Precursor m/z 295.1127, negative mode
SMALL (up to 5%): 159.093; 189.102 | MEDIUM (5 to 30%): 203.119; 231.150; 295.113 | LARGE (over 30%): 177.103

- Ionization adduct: [M-H]-
- Neutral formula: C14H20N2O3S
- Annotated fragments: 231.150 C14H19N2O-; 203.119 C12H15N2O-; 177.103 C10H13N2O-
- What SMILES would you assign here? Cc1cccc(C)c1NC(=O)CN1CCS(=O)(=O)CC1
- Instrument: Bruker timsTOF Pro 2
- Energy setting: 20 eV
- CCS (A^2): 168.9
